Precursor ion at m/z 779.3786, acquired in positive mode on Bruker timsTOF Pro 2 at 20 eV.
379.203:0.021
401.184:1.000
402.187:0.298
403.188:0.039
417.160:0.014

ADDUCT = [2M+Na]+
FORMULA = C23H26N2O3
FRAGMENTS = 401.184 C23H26N2NaO3+
